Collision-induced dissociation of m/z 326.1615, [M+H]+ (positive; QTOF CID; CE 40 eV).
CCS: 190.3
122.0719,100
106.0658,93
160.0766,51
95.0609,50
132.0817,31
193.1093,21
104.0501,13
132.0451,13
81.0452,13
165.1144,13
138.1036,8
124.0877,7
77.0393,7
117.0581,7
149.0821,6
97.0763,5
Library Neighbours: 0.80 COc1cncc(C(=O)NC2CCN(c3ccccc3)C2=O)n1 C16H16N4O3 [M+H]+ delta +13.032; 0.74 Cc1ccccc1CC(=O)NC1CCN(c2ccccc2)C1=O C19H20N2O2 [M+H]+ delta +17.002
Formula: C17H19N5O2
Fragments: 193.1093 C9H13N4O+; 160.0766 C10H10NO+; 132.0817 C9H10N+; 132.0451 C8H6NO+; 122.0719 C6H8N3+; 106.0658 C7H8N+; 104.0501 C7H6N+; 95.0609 C5H7N2+
Diagnostic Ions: 77.0393 = phenyl
Smiles: CNc1nc(C)cc(C(=O)NC2CCN(c3ccccc3)C2=O)n1
